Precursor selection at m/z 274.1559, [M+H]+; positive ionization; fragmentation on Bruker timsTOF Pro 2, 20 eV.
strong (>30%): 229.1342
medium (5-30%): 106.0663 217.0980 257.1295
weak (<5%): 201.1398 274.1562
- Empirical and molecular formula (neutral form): C15H19N3O2
- Precursor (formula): C15H20N3O2+
- Which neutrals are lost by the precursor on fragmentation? H3N (ammonia) to 257.1295; CH3NO (formamide (or NH3 + CO)) to 229.1342
- Annotated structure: NC(C(=O)N1CCN(C2CC2)C(=O)C1)c1ccccc1
